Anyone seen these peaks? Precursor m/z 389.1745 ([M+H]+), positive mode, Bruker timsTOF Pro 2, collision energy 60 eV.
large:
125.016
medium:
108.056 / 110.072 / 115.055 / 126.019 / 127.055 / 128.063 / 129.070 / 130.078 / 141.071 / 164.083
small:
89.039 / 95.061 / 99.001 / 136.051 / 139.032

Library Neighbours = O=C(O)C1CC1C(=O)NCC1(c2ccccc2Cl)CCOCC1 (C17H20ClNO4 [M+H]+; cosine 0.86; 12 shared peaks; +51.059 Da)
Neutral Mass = 388.1666
Formula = C20H25ClN4O2
Smiles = Cn1cc(N2CCC(NCC3(c4ccccc4Cl)CCOCC3)C2=O)cn1
Name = 3-({[4-(2-chlorophenyl)oxan-4-yl]methyl}amino)-1-(1-methyl-1H-pyrazol-4-yl)pyrrolidin-2-one
